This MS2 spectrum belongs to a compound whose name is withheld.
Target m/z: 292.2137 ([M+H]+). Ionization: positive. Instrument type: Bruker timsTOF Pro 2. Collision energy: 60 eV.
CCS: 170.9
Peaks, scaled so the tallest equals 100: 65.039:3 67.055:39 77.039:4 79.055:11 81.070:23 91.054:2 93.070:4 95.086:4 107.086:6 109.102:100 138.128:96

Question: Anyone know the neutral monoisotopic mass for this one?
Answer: 291.2059
Question: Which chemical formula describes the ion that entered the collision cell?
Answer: C15H26N5O+
Question: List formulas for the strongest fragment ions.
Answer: 138.128 C9H16N+; 109.102 C8H13+; 81.070 C6H9+; 79.055 C6H7+; 67.055 C5H7+
Question: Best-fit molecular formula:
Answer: C15H25N5O
Question: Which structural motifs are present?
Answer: amide; secondary amine; piperidine
Question: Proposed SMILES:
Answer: CCn1cc(CNC(=O)C2NCCC3CCCCC32)nn1
